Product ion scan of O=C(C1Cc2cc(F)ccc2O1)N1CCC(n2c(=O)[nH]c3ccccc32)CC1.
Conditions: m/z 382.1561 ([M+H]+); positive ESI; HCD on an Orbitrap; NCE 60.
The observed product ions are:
109.044:100 137.039:41 84.080:35 86.096:21 56.049:14 173.071:13 135.055:10 55.054:8 67.054:6 170.027:4 201.102:3 82.065:3
